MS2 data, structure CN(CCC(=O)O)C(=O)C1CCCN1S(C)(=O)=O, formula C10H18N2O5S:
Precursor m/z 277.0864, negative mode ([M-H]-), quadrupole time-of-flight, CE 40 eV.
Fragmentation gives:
78.985:100
127.088:39
174.023:10
CCS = 169.0
